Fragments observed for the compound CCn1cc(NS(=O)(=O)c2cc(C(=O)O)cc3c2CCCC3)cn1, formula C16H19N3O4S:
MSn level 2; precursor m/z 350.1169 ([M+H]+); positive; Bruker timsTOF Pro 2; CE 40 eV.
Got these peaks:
Major (> 30 %): [96.056 [C4H6N3+] 110.071 [C5H8N3+] 175.022 [C10H7OS+]]
Moderate (5–30 %): [157.065 [C11H9O+] 158.073 221.023 221.029 [C11H9O3S+] 332.104 [C16H18N3O3S+]]
